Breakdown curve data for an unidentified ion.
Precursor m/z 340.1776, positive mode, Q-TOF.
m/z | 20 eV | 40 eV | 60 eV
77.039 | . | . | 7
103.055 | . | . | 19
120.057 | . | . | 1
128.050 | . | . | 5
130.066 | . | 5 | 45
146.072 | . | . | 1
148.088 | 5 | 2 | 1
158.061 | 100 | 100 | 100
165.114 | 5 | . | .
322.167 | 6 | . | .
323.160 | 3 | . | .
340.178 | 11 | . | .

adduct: [M+H]+
fragments: 158.061 C10H8NO+; 130.066 C9H8N+
formula: C18H21N5O2
smiles: Cn1cc(C(=O)NCC2CC(c3nnc[nH]3)CC2O)c2ccccc21
